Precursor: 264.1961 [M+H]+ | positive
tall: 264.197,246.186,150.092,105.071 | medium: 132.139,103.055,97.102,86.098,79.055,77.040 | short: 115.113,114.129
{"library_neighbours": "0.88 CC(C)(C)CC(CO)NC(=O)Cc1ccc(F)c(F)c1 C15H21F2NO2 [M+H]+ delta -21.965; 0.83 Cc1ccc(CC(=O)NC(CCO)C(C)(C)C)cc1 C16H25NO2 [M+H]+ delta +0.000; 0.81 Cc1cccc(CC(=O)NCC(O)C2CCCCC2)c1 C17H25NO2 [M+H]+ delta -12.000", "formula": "C16H25NO2", "fragments": "246.186 C16H24NO+, 150.092 C9H12NO+, 105.071 C8H9+", "diagnostic_ions": "77.040 = phenyl", "smiles": "Cc1ccccc1CC(=O)NC(CCO)C(C)(C)C", "instrument": "Bruker timsTOF Pro 2", "collision_energy": "20/40/60 eV combined", "ccs": "160.5"}
